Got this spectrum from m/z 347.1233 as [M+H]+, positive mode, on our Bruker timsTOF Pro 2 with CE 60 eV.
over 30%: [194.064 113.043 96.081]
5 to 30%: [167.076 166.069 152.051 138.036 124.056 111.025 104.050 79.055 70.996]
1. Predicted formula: C18H19FN2O2S
2. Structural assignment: C(=O)(c1sc(C2CCCC2)nc1C)N1CCOc2ccc(F)cc21
